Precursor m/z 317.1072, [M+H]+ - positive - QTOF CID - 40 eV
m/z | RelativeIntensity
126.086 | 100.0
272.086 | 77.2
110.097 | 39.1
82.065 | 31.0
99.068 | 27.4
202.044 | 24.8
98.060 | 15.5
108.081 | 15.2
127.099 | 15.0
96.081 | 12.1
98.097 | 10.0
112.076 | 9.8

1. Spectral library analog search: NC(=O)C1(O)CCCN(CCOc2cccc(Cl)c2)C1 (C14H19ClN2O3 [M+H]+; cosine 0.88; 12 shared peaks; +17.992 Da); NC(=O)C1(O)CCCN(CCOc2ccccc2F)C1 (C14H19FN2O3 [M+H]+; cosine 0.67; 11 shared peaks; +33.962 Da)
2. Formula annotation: C14H18ClFN2O3
3. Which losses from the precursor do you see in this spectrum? CH3NO (formamide (or NH3 + CO)) to 272.086
4. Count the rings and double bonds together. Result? 6
5. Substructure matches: amide; alcohol; tertiary amine; benzene ring; piperidine; aryl fluoride; aryl chloride
6. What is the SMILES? NC(=O)C1(O)CCCN(CCOc2ccc(F)cc2Cl)C1
